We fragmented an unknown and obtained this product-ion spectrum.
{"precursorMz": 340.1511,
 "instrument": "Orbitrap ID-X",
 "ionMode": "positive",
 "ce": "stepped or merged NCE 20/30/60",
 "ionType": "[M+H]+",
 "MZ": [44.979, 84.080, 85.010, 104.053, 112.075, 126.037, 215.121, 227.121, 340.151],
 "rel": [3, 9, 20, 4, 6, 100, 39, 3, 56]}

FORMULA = C16H25N3OS2
SMILES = Cc1nc(C)c(CN2CCCC(C(=O)N3CCSCC3)C2)s1
NAME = 4-{1-[(2,4-dimethyl-1,3-thiazol-5-yl)methyl]piperidine-3-carbonyl}thiomorpholine
